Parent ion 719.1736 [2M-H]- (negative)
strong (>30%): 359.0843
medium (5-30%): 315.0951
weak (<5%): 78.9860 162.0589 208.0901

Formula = C15H21ClN2O4S
Groups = carboxylic acid; tertiary amine; sulfonamide; benzene ring; piperidine; aryl chloride
Smiles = C(=O)(O)c1ccc(Cl)c(CN(C)C2CCN(S(C)(=O)=O)CC2)c1
Instrument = Bruker timsTOF Pro 2
Collision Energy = stepped 20/40/60 eV
Ccs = 257.7
